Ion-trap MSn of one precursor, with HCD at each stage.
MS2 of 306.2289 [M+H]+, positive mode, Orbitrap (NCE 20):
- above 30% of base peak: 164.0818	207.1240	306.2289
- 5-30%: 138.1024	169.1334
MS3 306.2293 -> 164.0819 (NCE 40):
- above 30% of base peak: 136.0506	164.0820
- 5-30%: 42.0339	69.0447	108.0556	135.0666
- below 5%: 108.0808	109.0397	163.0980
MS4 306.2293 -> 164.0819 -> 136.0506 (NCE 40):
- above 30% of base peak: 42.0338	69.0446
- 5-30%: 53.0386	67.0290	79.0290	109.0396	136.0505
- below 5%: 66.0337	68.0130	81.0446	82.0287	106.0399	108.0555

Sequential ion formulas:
C16H28N5O+ -(C8H18N2)-> C8H10N3O+ -(C2H4)-> C6H6N3O+
Question: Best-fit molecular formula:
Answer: C16H27N5O
Question: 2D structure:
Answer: C(=O)(NCCN1CCCC(C)C1)c1c(C)nn2c1NCCC2
